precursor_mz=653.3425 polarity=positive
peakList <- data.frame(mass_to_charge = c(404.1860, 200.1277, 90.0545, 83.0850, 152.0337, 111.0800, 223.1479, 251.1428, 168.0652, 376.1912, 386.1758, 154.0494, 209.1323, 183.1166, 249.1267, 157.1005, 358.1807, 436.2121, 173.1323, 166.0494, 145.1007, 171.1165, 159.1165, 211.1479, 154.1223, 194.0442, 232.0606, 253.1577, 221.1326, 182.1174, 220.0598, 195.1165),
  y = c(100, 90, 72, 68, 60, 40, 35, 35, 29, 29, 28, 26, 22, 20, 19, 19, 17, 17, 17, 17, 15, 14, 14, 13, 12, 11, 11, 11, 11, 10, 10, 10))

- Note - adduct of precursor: [M+H]+
- Neutral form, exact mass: 652.3360
- Write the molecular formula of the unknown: C36H48N2O9
- State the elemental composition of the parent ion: C36H49N2O9+
- Which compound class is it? Carboxylic acids and derivatives
- Top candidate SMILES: COC1C=CC=CC=CCC(OC(=O)C(C)NC(=O)C2CCCCC2)C(C)C(O)C(C)=CCCC2=C(O)C(=O)C=C(NC(=O)C1)C2=O
- Common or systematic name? Hydroxymycotrienin A
- Which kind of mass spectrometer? Orbitrap ID-X
- Which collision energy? 30% (normalized)
